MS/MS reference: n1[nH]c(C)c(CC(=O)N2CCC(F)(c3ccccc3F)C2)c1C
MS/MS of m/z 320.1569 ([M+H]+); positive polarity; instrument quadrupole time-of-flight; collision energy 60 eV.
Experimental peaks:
Product m/z | Int. [%] | annotation
---: | ---: | ---:
68.049 | 16 | C4H6N+
69.057 | 3 | C4H7N+
109.045 | 7 | C7H6F+
109.076 | 100 | C6H9N2+
115.055 | 9 | C9H7+
127.055 | 5 | 
133.045 | 4 | C9H6F+
135.061 | 8 | C9H8F+
137.072 | 3 | C7H9N2O+
146.052 | 4 | 
147.060 | 4 | C10H8F+
162.071 | 5 | C10H9FN+
164.088 | 7 | 
Collision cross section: 182.9
